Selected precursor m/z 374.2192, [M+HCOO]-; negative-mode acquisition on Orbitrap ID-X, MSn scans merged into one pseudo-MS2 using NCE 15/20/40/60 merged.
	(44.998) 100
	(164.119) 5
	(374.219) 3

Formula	C18H27N5O
Fragments	164.119 C9H14N3-
Smiles	C1CCC12CN(C(=O)NC1CCCC13CC3)CC2Cn1cnnc1
Name	N-{spiro[2.4]heptan-4-yl}-8-[(4H-1,2,4-triazol-4-yl)methyl]-6-azaspiro[3.4]octane-6-carboxamide
